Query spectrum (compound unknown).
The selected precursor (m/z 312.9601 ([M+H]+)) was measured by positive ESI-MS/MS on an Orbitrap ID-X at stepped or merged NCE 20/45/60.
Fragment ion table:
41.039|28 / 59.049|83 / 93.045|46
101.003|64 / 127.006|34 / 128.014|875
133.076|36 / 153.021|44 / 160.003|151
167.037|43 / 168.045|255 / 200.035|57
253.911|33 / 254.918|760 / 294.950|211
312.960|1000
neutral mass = 311.9526
precursor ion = C8H11ClIN2O+
neutral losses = H2O (water) to 294.950
formula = C8H10ClIN2O
rdbe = 4
groups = alcohol, pyridine, aryl chloride
smiles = CC(CO)Nc1cc(I)c(Cl)cn1
